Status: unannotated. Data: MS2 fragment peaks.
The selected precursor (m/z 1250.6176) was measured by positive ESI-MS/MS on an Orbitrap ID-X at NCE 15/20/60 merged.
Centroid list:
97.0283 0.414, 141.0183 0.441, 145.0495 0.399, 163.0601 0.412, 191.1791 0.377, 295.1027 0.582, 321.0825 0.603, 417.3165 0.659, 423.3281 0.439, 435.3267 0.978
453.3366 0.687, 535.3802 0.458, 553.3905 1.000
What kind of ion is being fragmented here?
[M+NH4]+
What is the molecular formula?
C59H92O27
Notes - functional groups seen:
carboxylic acid, ester, alcohol, glycoside
Structure, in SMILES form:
CC=C(C)C(=O)OC1C(OC(C)=O)C2(CO)C(CC1(C)C)C1=CCC3C4(C)CCC(OC5OC(C(=O)O)C(O)C(OC6OCC(O)C(OC7OCC(O)C(O)C7O)C6O)C5OC5OC(CO)C(O)C(O)C5O)C(C)(C)C4CCC3(C)C1(C)C(O)C2O
